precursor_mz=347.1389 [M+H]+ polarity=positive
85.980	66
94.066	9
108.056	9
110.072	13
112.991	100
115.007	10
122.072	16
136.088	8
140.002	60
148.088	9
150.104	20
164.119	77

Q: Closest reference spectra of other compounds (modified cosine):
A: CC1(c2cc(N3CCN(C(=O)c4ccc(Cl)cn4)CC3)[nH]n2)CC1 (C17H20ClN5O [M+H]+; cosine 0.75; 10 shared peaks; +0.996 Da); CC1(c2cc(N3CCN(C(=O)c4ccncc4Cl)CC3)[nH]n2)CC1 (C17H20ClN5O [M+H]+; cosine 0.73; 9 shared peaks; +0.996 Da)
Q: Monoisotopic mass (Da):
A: 346.1309
Q: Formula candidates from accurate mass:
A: C16H19ClN6O (+2.1 ppm), C12H27ClN2O5S (-3.7 ppm), C9H21F2N6O4P (-4.0 ppm); 78 CHNOPSFCl formulas within 10 ppm
Q: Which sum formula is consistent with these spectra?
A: C16H19ClN6O
Q: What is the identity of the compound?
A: 5-chloro-4-{4-[3-(1-methylcyclopropyl)-1H-pyrazol-5-yl]piperazine-1-carbonyl}pyrimidine
Q: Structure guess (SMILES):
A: CC1(c2cc(N3CCN(C(=O)c4ncncc4Cl)CC3)[nH]n2)CC1
Q: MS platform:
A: Bruker timsTOF Pro 2
Q: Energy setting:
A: 60 eV
Q: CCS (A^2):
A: 178.2
